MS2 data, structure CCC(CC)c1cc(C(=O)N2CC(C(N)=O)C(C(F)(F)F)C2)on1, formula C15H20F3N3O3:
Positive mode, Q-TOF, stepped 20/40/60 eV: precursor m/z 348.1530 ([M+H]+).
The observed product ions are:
mz <- c(103.0361, 138.0534, 138.0922, 166.0483, 166.0873, 183.0749, 192.0276, 233.0539, 261.0489, 278.0754, 331.1268, 348.1534)
intensity <- c(4, 23, 6, 71, 5, 6, 8, 4, 30, 37, 13, 100)
CCS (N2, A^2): 180.2
